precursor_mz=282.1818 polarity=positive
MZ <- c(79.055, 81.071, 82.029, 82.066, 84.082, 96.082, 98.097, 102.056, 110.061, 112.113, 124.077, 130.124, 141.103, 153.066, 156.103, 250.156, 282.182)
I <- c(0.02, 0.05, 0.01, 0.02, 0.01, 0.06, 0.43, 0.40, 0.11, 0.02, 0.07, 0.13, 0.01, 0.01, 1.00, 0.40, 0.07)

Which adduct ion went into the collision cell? [M+H]+. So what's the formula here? C14H23N3O3. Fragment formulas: 250.156 C13H20N3O2+, 156.103 C8H14NO2+, 98.097 C6H12N+. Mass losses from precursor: CH4O (methanol) to 250.156. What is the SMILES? N1(C(=O)NCCc2cc(C)no2)CCCC(OC)CC1. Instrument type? Bruker timsTOF Pro 2. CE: 20/40/60 eV combined. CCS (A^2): 162.3.
